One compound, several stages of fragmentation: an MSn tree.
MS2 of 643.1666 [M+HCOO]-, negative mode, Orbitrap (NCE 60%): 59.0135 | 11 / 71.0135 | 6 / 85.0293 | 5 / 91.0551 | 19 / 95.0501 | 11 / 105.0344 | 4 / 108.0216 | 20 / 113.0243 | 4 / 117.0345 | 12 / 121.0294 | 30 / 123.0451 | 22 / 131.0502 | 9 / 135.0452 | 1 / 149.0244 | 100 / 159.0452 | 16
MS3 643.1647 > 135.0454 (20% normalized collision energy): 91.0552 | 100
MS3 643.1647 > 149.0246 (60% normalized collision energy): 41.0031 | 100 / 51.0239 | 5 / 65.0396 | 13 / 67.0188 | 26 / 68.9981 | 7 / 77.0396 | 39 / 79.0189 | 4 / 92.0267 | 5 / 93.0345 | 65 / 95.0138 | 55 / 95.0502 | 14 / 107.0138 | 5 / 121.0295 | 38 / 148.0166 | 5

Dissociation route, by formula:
C31H31O15- -(C23H24O13)-> C8H7O2-
C31H31O15- -(C23H26O12)-> C8H5O3-
FORMULA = C30H30O13
NP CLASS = Shikimates and Phenylpropanoids > Phenylethanoids (C6-C2)
NAME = Jacaglabroside b
SMILES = O=C(Cc1ccccc1)OC1C(OC(=O)CC2(O)C=CC(=O)C=C2)OC(COC(=O)CC2(O)C=CC(=O)C=C2)C(O)C1O
REPORTED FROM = Jacaranda glabra
